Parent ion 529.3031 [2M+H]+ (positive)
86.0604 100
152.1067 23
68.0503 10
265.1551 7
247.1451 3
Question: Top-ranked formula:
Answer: C14H20N2O3
Question: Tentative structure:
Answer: Cc1ccc(OCCNC(=O)C2CC(O)CN2)cc1
Question: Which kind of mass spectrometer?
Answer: Bruker timsTOF Pro 2
Question: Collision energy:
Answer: 60 eV
Question: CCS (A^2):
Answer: 219.8
